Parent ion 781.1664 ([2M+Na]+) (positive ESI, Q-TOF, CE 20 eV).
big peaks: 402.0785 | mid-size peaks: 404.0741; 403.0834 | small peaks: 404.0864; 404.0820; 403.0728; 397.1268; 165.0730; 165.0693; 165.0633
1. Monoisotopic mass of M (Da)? 379.0890
2. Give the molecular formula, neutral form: C18H18FNO5S
3. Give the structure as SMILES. COc1cc2c(cc1F)CCC2NS(=O)(=O)c1ccc2c(c1)OCCO2
